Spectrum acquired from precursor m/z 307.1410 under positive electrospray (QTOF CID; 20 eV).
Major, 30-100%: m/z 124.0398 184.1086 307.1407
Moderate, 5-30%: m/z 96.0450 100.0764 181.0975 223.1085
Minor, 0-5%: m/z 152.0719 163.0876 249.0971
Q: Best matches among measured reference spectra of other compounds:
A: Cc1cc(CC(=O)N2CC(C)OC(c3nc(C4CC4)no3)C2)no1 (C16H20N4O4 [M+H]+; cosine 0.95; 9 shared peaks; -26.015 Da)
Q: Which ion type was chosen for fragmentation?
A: [M+H]+
Q: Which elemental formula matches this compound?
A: C14H18N4O4
Q: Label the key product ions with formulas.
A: 184.1086 C8H14N3O2+, 181.0975 C9H13N2O2+, 124.0398 C6H6NO2+
Q: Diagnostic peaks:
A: 100.0764 = methylene-morpholinium
Q: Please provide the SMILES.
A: Cc1noc(C2CN(C(=O)Cc3cc(C)on3)CC(C)O2)n1
Q: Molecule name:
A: 2-(5-methyl-1,2-oxazol-3-yl)-1-[(2R,6R)-2-methyl-6-(3-methyl-1,2,4-oxadiazol-5-yl)morpholin-4-yl]ethan-1-one
